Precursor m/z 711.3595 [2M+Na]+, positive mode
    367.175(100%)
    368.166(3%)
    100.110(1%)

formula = C18H24N4O3
rdbe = 9
smiles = O(CC(=O)N(C(C)C)C(C)C)C(=O)c1cccc(-c2n[nH]c(C)n2)c1
name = [bis(propan-2-yl)carbamoyl]methyl 3-(5-methyl-1H-1,2,4-triazol-3-yl)benzoate
instrument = Bruker timsTOF Pro 2
collision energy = 60 eV
ccs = 259.8
